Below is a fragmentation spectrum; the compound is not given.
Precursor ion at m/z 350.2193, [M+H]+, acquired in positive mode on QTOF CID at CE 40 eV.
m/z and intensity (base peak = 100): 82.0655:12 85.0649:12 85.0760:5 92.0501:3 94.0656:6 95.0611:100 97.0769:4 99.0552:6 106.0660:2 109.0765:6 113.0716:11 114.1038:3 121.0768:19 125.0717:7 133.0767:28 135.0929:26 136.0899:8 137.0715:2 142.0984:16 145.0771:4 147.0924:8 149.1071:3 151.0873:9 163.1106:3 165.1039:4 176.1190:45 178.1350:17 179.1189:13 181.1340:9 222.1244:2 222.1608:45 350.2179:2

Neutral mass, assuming [M+H]+: 350.2193 - 1.0073 = 349.2120 Da.
Formula: C17H27N5O3, +1.8 ppm, RDBE 7 (one of 19 candidates at 10 ppm).
My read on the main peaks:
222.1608 C12H20N3O+, loss of C5H8N2O2
178.1350 C10H16N3+, loss of C7H12N2O3
176.1190 C10H14N3+, loss of C7H14N2O3
135.0929 C8H11N2+, loss of C9H17N3O3
133.0767 C8H9N2+, loss of C9H19N3O3
121.0768 C7H9N2+, loss of C10H19N3O3
95.0611 C5H7N2+, loss of C12H21N3O3
For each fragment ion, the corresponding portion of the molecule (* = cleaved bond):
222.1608 *CN1CC(COCC)C(c2cnn(C)c2)C1
178.1350 *CC1CN(C*)CC1c1cnn(C)c1
176.1190 *CC1CN(C*)CC1c1cnn(C)c1
95.0611 *C(*)c1cnn(C)c1
What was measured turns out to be CCOCC1CN(CC(=O)N2CCNC(=O)C2)CC1c1cnn(C)c1, i.e. C17H27N5O3.
Stereo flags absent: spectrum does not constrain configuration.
